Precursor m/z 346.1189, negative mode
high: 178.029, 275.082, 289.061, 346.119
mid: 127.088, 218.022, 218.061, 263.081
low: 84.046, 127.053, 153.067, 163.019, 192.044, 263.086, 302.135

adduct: [M-H]-
formula: C15H17F4N3O2
precursor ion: C15H16F4N3O2-
groups: amide, aniline nitrogen, benzene ring, trifluoromethyl, aryl fluoride
smiles: CN(CC(=O)NC1CC1)C(=O)CNc1ccc(F)c(C(F)(F)F)c1
instrument: Bruker timsTOF Pro 2
collision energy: 20 eV
ccs: 176.2
